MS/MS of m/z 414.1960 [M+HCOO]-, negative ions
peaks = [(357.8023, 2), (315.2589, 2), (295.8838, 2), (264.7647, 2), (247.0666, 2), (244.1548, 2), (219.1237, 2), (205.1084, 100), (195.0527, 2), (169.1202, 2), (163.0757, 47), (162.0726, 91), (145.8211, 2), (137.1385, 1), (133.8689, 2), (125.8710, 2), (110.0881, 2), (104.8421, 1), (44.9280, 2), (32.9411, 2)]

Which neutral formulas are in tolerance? C19H31NO4S (+1.1 ppm), C14H32ClN5O2S (+3.4 ppm), C20H24FN5O (+3.5 ppm); 42 CHNOPSFCl formulas within 10 ppm
Neutral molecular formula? C20H24FN5O
Total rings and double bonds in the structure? 11
Substructure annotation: urea; benzene ring; piperidine; pyrazole; aryl fluoride
Elucidated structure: N1(c2cnn(C)c2)CCCC(NC(=O)NC2C3Cc4cc(F)ccc4C32)C1
Instrument: Bruker timsTOF Pro 2
CE: 40 eV
CCS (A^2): 219.2
